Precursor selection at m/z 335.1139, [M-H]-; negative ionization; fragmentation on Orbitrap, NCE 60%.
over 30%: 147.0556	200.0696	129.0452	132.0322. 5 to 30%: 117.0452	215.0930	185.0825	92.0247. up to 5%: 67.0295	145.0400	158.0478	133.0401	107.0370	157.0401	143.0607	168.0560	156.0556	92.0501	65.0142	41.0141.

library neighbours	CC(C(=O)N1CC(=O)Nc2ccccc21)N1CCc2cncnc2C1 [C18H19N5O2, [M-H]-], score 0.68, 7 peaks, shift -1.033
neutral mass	336.1222
candidate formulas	C11H21FN6OS2 (+2.8 ppm), C18H16N4O3 (-3.2 ppm), C10H18ClFN8O2 (-4.0 ppm); 35 CHNOPSFCl formulas within 5 ppm
formula	C18H16N4O3
precursor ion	C18H15N4O3-
smiles	COc1ccc(Nc2nccc(Nc3cccc(C(=O)O)c3)n2)cc1
